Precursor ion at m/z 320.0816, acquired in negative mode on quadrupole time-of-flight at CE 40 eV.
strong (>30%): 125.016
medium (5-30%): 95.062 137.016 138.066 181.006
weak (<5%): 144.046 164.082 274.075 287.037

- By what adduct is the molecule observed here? [M-H]-
- Formula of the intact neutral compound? C15H16ClN3O3
- 2D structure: Cc1cc(C(=O)NC(Cc2cccc(Cl)c2)C(=O)O)nn1C
- Chemical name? 3-(3-chlorophenyl)-2-[(1,5-dimethyl-1H-pyrazol-3-yl)formamido]propanoic acid
